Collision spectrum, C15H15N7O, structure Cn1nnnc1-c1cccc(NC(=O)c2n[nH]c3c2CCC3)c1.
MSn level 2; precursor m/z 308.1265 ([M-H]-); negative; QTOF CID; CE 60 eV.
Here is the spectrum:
+++ > 30 %: [104.038 [C6H4N2-] 107.061 [C6H7N2-] 131.049 158.036 183.031 [C9H3N4O-] 208.063 236.058]
++ 5–30 %: [117.046 [C7H5N2-]]
Collision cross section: 176.2
